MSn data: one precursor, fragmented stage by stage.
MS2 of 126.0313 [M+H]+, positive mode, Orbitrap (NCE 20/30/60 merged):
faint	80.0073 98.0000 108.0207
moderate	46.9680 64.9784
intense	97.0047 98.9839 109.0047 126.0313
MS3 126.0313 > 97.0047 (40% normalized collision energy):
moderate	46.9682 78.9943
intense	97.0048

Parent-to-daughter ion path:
C2H9NO3P+ -(CH3N)-> CH6O3P+
Molecular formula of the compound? C2H8NO3P
What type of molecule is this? Organic phosphonic acids and derivatives / Organic phosphonic acids
What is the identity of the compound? (2-Aminoethyl)phosphonic acid
Translate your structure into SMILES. NCCP(=O)(O)O
Isolated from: Homo sapiens, Euphausia superba
